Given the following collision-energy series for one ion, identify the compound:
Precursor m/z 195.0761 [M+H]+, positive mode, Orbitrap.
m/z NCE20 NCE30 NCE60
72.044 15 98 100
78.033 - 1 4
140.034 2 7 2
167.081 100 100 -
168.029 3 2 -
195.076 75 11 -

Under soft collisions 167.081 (C8H11N2O2+) leads; under hard collisions 72.044 (C3H6NO+) leads.
Fragments: 167.081 C8H11N2O2+, 72.044 C3H6NO+
Formula: C9H10N2O3
Smiles: CN(C)C(=O)c1ccc(C(=O)O)nc1
